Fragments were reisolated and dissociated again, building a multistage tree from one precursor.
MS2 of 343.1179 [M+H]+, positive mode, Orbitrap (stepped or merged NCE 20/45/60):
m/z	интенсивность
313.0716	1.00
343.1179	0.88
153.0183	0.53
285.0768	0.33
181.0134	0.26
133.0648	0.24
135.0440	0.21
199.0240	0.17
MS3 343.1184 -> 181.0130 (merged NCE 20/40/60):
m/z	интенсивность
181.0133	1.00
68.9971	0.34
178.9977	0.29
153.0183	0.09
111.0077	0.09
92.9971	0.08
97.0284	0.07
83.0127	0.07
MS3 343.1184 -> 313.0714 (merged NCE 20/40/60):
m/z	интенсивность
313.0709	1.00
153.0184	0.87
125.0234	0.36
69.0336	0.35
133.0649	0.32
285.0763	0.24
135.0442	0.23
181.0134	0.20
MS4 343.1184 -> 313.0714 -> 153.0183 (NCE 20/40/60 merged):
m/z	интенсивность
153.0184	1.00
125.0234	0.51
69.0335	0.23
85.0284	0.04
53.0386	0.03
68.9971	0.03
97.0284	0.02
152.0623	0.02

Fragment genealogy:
C19H19O6+ -(C2H6)-> C17H13O6+
{"formula": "C19H18O6", "smiles": "COc1ccc(-c2cc(=O)c3c(OC)cc(OC)c(OC)c3o2)cc1", "name": "6-Demethoxytangeretin", "main_genus": "Citrus"}
